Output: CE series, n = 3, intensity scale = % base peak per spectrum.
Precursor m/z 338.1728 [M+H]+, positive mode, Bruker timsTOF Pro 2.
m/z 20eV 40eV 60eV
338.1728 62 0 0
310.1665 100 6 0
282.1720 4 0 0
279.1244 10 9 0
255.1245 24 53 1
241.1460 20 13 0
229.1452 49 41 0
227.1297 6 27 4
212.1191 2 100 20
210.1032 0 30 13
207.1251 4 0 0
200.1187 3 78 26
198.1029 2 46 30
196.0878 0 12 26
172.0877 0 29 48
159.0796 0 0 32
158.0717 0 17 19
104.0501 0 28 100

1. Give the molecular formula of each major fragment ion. 255.1245 C14H15N4O+; 229.1452 C13H17N4+; 227.1297 C13H15N4+; 212.1191 C13H14N3+; 210.1032 C13H12N3+; 200.1187 C12H14N3+; 198.1029 C12H12N3+; 196.0878 C12H10N3+
2. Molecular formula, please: C17H19N7O
3. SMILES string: Cn1nncc1C(=O)N1CCCC(c2nc(-c3ccccc3)n[nH]2)C1
4. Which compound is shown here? 1-(1-methyl-1H-1,2,3-triazole-5-carbonyl)-3-(3-phenyl-1H-1,2,4-triazol-5-yl)piperidine
